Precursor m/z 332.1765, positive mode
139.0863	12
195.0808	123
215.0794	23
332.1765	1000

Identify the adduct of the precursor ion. [M+H]+. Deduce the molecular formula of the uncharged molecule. C21H21N3O. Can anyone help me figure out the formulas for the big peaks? 195.0808 C14H11O+. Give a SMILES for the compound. Cn1nc2c(c1NC(=O)c1ccc(Cc3ccccc3)cc1)CCC2. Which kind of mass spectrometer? Orbitrap ID-X. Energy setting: NCE 20%.
